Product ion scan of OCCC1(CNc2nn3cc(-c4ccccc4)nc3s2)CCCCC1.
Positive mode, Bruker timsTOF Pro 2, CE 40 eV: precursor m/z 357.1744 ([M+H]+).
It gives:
+++ (over 30%)	117.0580 / 175.0336 / 217.0550 [C10H9N4S+] / 357.1754 [C19H25N4OS+]
++ (5 to 30%)	81.0705 [C6H9+] / 148.0225 / 218.0496
+ (up to 5%)	95.0863 [C7H11+] / 123.1181 [C9H15+] / 190.0442 / 229.0550 [C11H9N4S+]
